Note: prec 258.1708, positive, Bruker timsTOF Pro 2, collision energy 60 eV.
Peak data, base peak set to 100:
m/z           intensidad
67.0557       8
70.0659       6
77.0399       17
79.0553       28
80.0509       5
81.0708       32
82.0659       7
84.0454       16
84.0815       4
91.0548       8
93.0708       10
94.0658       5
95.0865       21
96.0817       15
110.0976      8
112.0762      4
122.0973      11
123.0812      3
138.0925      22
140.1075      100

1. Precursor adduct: [M+H]+
2. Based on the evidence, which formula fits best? C13H23NO4
3. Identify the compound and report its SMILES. COC(C)CC(=O)N1CCCCC1CCC(=O)O
